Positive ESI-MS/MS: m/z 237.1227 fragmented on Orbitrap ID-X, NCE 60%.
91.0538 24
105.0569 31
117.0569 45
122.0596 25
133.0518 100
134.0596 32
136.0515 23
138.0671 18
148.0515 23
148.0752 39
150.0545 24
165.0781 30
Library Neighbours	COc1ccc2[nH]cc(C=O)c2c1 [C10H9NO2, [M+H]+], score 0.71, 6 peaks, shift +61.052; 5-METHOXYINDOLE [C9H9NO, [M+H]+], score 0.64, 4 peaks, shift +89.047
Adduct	[M+H-H2O]+
Neutral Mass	254.1267
Formula	C12H18N2O4
Fragments	165.0781 C9H11NO2+; 148.0752 C9H10NO+; 134.0596 C8H8NO+; 133.0518 C8H7NO+; 117.0569 C8H7N+
Class	Benzenoids > Benzene and substituted derivatives > Methoxybenzenes
Smiles	c1(OC)ccc(OC)cc1C(O)CNC(=O)CN
Name	midodrine
